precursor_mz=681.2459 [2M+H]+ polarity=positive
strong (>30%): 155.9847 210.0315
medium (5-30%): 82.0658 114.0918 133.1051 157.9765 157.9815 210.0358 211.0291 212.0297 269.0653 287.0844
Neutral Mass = 340.1190
Formula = C16H21ClN2O4
Precursor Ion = C32H43Cl2N4O8+
Fragments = 210.0315 C10H9ClNO2+, 155.9847 C6H3ClNO2+, 114.0918 C6H12NO+, 82.0658 C5H8N+
Groups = amide, alcohol, methoxy, pyridine, pyrrolidine, aryl chloride
Smiles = COC1CC(CO)N(C(=O)c2cnc(OCC3CC3)c(Cl)c2)C1
Instrument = Bruker timsTOF Pro 2
Collision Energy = 60 eV
Ccs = 259.4
